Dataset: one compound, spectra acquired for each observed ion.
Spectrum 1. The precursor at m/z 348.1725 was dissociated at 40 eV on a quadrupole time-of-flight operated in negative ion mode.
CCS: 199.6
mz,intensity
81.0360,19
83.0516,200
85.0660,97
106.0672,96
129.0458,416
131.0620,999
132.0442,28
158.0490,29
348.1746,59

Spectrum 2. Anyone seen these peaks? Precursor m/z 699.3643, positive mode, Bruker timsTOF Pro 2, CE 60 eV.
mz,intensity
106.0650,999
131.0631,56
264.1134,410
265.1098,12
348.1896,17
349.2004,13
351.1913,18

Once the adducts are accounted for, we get 349.1798 from 348.1725 as [M-H]-, 349.1785 from 699.3643 as [2M+H]+.
formula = C21H23N3O2
fragments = from the [2M+H]+ precursor, 264.1134 C16H14N3O+, 106.0650 C7H8N+
smiles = O=C(Cc1c[nH]c2ncccc12)Nc1ccc(COC2CCCC2)cc1
